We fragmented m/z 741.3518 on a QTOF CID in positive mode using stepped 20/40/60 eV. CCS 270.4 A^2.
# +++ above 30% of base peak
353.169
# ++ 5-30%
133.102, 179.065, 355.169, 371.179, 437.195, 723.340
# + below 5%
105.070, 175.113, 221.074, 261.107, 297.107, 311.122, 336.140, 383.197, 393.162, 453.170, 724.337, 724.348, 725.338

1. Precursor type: [2M+H]+
2. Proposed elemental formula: C21H26N2O2S
3. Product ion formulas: 353.169 C21H25N2OS+; 179.065 C9H11N2S+; 133.102 C10H13+
4. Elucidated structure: N#Cc1c(NC(=O)CC23CC4CC(CC(O)(C4)C2)C3)sc2c1CCCC2
